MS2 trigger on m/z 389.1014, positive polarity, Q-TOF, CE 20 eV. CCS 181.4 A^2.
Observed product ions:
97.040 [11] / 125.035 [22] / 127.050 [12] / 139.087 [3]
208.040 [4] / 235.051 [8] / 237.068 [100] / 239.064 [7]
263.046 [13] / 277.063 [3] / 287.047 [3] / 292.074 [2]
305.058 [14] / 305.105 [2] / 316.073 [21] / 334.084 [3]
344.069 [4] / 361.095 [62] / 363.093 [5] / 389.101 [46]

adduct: [M+H]+
neutral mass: 388.0929
formula: C14H15F3N6O2S
groups: amide; piperidine; thiazole; trifluoromethyl
smiles: NC(=O)Cn1cc(C(=O)N2CCCC(c3nc(C(F)(F)F)cs3)C2)nn1
name: 2-(4-{3-[4-(trifluoromethyl)-1,3-thiazol-2-yl]piperidine-1-carbonyl}-1H-1,2,3-triazol-1-yl)acetamide
